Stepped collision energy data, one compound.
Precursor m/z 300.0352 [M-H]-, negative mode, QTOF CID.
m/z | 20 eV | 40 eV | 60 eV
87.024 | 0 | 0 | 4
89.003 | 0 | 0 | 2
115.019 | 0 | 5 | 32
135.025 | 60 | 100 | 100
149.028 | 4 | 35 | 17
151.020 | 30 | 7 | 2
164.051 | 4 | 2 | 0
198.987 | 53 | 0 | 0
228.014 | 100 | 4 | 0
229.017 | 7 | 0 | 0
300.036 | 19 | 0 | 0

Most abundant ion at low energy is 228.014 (C9H7FNO3S-); at high energy it is 135.025 (C8H4FO-).
1. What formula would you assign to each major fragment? 228.014 C9H7FNO3S-, 198.987 C8H4FO3S-, 135.025 C8H4FO-, 115.019 C8H3O-
2. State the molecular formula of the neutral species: C12H12FNO5S
3. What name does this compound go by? 2-(N-methyl-5-fluoro-1-benzofuran-2-sulfonamido)propanoic acid
4. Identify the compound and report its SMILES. CC(C(=O)O)N(C)S(=O)(=O)c1cc2cc(F)ccc2o1
